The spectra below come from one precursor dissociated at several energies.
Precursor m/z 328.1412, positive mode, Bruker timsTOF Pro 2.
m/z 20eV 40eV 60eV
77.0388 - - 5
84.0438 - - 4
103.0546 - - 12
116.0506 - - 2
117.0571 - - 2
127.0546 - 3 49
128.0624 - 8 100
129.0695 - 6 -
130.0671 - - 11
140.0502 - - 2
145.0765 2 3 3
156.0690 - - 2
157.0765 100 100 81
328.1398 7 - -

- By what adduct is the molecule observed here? [M+H]+
- Annotated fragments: 157.0765 C10H9N2+, 130.0671 C9H8N+
- Formula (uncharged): C16H17N5O3
- Identify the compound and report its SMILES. O=C(CCC1NC(=O)NC1=O)NCc1ccc(-c2ccn[nH]2)cc1
- What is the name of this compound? 3-(2,5-dioxoimidazolidin-4-yl)-N-{[4-(1H-pyrazol-5-yl)phenyl]methyl}propanamide
